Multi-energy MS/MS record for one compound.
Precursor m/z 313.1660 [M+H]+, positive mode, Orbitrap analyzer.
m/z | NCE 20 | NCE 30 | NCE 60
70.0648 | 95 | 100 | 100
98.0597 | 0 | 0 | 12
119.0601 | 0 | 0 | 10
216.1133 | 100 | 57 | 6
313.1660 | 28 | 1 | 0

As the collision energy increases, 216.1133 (C12H14N3O+) gives way to 70.0648 (C4H8N+) as the dominant ion.
Chemical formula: C17H20N4O2
Enter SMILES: CCc1cc(=O)nc(-c2cccc(NC(=O)C3CCCN3)c2)[nH]1
Structure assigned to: N-[3-(4-ethyl-6-oxo-1,6-dihydropyrimidin-2-yl)phenyl]pyrrolidine-2-carboxamide
